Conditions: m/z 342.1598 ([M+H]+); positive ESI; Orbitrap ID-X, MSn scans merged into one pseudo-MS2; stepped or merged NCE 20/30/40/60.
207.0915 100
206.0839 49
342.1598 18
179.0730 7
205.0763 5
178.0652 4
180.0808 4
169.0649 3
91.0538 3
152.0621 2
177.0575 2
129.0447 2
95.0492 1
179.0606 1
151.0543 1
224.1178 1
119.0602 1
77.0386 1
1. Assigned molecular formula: C22H19N3O
2. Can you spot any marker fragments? 91.0538 = benzyl/tropylium
3. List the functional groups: amide, benzene ring, imidazole
4. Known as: N-[1H-benzimidazol-2-yl(phenyl)methyl]-2-phenylacetamide
5. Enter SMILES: c1(C(NC(=O)Cc2ccccc2)c2nc3ccccc3[nH]2)ccccc1
